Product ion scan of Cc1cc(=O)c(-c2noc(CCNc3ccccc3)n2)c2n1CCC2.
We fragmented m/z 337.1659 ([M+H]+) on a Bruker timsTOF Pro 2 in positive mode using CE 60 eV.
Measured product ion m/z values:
77.0388:14[C6H5+] 79.0547:5[C6H7+] 80.0255:5[C3H2N3+] 92.0514:6[C6H6N+] 106.0660:67[C7H8N+] 118.0676:5[C8H8N+] 120.0432:7 132.0686:7 132.0806:12[C9H10N+] 134.0749:4 145.0757:16 146.0858:7 147.0575:4 147.0783:7 149.0716:4 162.0661:41[C8H8N3O+] 173.0714:6[C10H9N2O+] 175.0868:100 189.0878:5 190.0966:71
